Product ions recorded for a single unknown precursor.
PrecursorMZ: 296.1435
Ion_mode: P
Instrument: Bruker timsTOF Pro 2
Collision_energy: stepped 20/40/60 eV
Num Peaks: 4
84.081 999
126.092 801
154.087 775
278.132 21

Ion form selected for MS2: [M+H]+. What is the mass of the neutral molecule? 295.1354. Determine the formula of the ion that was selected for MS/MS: C14H22N3O2S+. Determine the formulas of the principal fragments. 154.087 C8H12NO2+, 126.092 C7H12NO+, 84.081 C5H10N+. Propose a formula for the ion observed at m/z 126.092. C7H12NO+. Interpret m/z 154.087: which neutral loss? C6H10N2S. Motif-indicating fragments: 84.081 = tetrahydropyridinium (piperidine type). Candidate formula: C14H21N3O2S. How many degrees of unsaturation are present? 6. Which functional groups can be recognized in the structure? amide; piperidine; thiazole. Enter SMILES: CCc1cnc(CNC(=O)C2CCCCN2C(C)=O)s1.
